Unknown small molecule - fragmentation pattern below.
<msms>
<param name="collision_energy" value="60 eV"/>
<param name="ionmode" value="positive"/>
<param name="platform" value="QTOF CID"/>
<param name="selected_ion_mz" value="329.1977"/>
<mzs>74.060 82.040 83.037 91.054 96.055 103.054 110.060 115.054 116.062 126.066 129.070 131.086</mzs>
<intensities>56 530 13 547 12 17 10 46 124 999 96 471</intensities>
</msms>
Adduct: [M+H]+
Formula: C18H24N4O2
Smiles: OCCN(Cc1nnc2n1CCOC2)C1CCCc2ccccc21
